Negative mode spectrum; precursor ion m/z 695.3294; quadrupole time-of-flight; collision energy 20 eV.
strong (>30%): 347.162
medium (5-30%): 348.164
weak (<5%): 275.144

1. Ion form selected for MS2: [2M-H]-
2. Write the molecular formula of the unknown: C18H24N2O5
